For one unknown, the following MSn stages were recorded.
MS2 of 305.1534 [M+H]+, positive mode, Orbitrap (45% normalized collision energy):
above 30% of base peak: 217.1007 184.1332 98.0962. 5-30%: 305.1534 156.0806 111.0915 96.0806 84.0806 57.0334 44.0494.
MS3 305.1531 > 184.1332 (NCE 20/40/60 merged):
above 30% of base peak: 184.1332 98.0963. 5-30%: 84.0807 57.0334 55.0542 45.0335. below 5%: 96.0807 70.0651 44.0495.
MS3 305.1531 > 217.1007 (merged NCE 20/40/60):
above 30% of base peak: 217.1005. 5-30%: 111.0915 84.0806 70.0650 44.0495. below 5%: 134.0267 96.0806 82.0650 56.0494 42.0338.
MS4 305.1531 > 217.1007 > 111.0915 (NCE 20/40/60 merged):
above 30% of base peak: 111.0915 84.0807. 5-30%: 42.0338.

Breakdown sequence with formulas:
C13H25N2O4S+ -(C3H7NO2S)-> C10H18NO2+
C13H25N2O4S+ -(C4H8O2)-> C9H17N2O2S+ -(C3H6O2S)-> C6H11N2+
formula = C13H24N2O4S
smiles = O=S(=O)(NC1CCCN(CC2COCCO2)C1)C1CC1
